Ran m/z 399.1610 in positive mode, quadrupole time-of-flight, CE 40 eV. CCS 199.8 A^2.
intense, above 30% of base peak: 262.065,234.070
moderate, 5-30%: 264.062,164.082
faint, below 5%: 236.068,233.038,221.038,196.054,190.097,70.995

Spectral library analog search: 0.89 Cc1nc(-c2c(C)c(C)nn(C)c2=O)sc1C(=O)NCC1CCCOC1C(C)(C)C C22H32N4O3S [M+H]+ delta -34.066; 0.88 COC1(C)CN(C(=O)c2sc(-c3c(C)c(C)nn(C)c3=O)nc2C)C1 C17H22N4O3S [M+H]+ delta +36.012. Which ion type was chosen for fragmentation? [M+H]+. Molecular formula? C19H22N6O2S. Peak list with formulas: 262.065 C12H12N3O2S+; 234.070 C11H12N3OS+; 164.082 C8H10N3O+. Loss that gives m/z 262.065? C7H11N3. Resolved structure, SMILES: c1(C)c(C)nn(C)c(=O)c1-c1nc(C)c(C(=O)N2CC(n3cc(C)cn3)C2)s1.
